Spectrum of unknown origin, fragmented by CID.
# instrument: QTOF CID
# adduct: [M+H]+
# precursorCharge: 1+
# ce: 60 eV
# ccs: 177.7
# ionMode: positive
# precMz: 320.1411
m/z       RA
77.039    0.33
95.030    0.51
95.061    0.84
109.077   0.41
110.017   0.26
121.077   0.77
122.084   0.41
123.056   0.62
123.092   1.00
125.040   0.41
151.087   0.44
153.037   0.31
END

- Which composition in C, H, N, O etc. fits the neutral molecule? C16H18FN3O3
- Can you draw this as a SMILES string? COc1cc(C(=O)NC2(c3nc(C)c[nH]3)CCOC2)ccc1F
